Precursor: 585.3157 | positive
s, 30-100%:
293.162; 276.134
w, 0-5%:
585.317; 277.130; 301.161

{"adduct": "[2M+H]+", "neutral_mass": "292.1535", "formula": "C14H20N4O3", "fragments": "293.162 C14H21N4O3+; 276.134 C14H18N3O3+", "rdbe": "7", "smiles": "CC(C)CC1C(=O)NCCN1C(=O)c1cc(C(N)=O)c[nH]1", "instrument": "Bruker timsTOF Pro 2", "collision_energy": "20 eV", "ccs": "238.3"}
